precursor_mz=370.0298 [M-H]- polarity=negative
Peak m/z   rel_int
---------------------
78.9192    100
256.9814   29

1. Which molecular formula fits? C15H18BrNO5
2. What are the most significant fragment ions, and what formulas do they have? 78.9192 Br-
3. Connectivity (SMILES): CC(C)Oc1cc(Br)cc(C(=O)N2CCOCC2C(=O)O)c1
4. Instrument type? Bruker timsTOF Pro 2
5. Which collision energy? 40 eV
6. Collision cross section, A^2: 178.1
